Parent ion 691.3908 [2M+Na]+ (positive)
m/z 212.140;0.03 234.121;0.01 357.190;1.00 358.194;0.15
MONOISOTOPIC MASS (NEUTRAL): 334.2005. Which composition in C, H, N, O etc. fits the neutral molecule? C17H26N4O3. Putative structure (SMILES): CN(C)C(=O)N1CCN(C(=O)c2noc3c2CCCC3)C(C)(C)C1. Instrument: Bruker timsTOF Pro 2. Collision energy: 20/40/60 eV combined. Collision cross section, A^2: 251.2.
